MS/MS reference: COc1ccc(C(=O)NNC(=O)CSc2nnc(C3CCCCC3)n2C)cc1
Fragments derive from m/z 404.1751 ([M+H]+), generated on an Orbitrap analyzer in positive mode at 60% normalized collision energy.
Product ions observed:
238.1025:12[C11H16N3OS+] 198.1071:9[C9H16N3S+] 137.1078:11 135.0445:100[C8H7O2+] 125.0602:4 95.0858:4 95.0494:3[C6H7O+] 83.0856:5[C6H11+] 77.0387:3[C6H5+] 67.0543:3[C5H7+] 55.0180:2
